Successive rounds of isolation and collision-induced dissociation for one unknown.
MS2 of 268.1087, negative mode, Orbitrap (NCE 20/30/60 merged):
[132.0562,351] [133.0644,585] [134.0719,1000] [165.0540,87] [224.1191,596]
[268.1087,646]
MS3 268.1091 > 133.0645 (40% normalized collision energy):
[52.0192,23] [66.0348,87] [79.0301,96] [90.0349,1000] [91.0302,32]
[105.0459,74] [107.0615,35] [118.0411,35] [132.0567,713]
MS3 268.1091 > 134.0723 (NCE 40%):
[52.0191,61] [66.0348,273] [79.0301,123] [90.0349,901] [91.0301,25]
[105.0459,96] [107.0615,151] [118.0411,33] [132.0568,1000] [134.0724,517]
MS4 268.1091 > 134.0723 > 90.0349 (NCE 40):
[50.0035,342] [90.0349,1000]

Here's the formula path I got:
C15H14N3O2- -(C8H7O2)-> C7H7N3-
C15H14N3O2- -(C8H6O2)-> C7H8N3- -(CH4N2)-> C6H4N-
Q: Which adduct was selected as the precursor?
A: [M-H]-
Q: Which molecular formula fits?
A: C15H15N3O2
Q: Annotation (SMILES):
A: n1cnc(NCc2cccc(C(=O)O)c2)c2c1CCC2
